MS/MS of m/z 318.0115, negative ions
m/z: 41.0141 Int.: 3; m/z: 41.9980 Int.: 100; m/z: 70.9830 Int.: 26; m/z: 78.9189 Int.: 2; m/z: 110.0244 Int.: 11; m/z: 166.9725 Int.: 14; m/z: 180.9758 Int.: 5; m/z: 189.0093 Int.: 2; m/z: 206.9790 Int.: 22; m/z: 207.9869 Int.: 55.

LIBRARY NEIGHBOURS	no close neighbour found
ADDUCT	[M-H]-
FORMULA	C14H10ClN3O2S
FRAGMENTS	206.9790 C9H4ClN2S-; 110.0244 C5H4NO2-; 41.9980 CNO-
GROUPS	amide; benzene ring; furan; thiazole; aryl chloride
SMILES	O=C(NNc1nc(-c2ccc(Cl)cc2)cs1)c1ccco1
INSTRUMENT	Orbitrap ID-X
COLLISION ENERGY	NCE 60
